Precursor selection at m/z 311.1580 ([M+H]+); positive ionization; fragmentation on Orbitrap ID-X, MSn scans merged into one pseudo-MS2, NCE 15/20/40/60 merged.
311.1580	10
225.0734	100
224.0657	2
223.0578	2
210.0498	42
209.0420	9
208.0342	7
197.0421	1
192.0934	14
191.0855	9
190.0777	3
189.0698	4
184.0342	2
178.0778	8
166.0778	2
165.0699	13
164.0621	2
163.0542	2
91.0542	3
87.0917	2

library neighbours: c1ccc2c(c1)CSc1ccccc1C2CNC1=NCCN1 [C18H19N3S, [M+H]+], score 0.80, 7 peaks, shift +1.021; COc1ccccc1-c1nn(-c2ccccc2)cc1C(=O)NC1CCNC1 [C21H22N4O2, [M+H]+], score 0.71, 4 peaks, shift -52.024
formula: C19H22N2S
precursor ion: C19H23N2S+
diagnostic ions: 91.0542 = benzyl/tropylium
smiles: Cc1cccc2c1Sc1ccccc1CC2N1CCNCC1
